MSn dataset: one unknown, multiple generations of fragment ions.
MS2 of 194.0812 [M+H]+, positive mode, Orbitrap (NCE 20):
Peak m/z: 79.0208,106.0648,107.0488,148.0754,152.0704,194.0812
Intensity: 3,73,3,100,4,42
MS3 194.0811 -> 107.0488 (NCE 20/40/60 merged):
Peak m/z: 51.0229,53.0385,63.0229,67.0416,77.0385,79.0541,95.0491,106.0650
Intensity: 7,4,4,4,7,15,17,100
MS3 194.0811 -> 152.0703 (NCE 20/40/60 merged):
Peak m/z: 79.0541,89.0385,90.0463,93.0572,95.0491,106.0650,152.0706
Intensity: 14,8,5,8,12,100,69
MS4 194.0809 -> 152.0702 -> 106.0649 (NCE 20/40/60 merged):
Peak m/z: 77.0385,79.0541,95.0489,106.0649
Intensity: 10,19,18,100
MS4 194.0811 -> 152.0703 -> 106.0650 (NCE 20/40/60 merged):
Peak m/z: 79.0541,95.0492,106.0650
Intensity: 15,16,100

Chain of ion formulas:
C10H12NO3+ -(C3H5NO2)-> C7H7O+
C10H12NO3+ -(C2H2O)-> C8H10NO2+ -(CH2O2)-> C7H8N+
C10H12NO3+ -(C2H2O)-> C8H10NO2+ -(CH2O2)-> C7H8N+
formula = C10H11NO3
class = Benzene and substituted derivatives
smiles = CC(=O)Nc1ccc(CC(=O)O)cc1
name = actarit
